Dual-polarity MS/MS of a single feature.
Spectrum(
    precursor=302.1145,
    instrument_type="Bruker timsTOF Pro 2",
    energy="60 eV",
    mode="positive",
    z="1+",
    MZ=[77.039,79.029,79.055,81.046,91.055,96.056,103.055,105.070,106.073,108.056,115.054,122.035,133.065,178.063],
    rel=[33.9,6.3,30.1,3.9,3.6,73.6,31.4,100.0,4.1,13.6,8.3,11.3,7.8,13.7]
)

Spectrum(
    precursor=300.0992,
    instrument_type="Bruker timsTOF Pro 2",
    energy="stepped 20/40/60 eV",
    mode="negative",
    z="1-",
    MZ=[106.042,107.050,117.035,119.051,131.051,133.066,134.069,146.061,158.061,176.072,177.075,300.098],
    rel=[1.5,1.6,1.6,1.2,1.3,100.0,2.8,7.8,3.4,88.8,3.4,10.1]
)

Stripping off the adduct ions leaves 301.1072 from 302.1145 as [M+H]+, 301.1065 from 300.0992 as [M-H]-.
formula	C15H15N3O4
fragments	from the [M+H]+ precursor, 105.070 C8H9+, 103.055 C8H7+, 96.056 C4H6N3+, 79.055 C6H7+, 77.039 C6H5+
name	2-[3-(3,4-dihydro-2H-1-benzopyran-3-amido)-1H-pyrazol-1-yl]acetic acid
smiles	O=C(O)Cn1ccc(NC(=O)C2COc3ccccc3C2)n1
